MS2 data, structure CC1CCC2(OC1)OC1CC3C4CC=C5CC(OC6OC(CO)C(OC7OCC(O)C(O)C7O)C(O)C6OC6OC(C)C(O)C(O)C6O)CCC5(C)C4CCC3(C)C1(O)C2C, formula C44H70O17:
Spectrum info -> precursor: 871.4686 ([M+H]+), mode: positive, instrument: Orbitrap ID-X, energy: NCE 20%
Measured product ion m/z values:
- 85.028 (167) <C4H5O2+>
- 129.054 (220) <C6H9O3+>
- 147.065 (117) <C6H11O4+>
- 225.076 (75)
- 279.107 (87)
- 309.119 (79)
- 395.295 (489) <C27H39O2+>
- 413.305 (1000) <C27H41O3+>
